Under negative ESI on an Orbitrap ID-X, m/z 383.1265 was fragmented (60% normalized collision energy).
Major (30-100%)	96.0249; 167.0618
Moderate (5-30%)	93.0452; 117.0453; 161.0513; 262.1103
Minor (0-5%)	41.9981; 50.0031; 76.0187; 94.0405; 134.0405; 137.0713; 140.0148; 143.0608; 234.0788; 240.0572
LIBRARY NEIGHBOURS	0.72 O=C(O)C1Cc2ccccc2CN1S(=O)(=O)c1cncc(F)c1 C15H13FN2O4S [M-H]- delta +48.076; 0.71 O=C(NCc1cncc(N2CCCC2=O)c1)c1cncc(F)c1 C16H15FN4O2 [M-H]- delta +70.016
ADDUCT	[M-H]-
FORMULA	C18H17FN6O3
SMILES	CCN(CCc1cn(-c2cncc(C(=O)O)c2)nn1)C(=O)c1cncc(F)c1
